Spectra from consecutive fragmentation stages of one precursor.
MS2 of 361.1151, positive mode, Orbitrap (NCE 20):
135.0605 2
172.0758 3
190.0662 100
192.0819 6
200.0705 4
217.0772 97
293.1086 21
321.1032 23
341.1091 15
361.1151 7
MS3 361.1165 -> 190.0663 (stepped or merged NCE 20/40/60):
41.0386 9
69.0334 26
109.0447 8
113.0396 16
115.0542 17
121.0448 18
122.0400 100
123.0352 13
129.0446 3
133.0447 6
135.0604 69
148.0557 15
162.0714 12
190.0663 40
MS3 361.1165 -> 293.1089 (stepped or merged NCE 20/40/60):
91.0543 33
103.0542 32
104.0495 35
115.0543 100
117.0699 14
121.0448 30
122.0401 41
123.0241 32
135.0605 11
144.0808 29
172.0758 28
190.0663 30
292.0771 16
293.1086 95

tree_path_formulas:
C19H16F3N2O2+ -(C8H7F2NO)-> C11H9FNO+
C19H16F3N2O2+ -(CH2F2O)-> C18H14FN2O+
- What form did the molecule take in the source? [M+H]+
- Composition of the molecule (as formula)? C19H15F3N2O2
- Propose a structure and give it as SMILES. O=C(NCCc1coc(-c2ccc(F)cc2)n1)C(F)(F)c1ccccc1
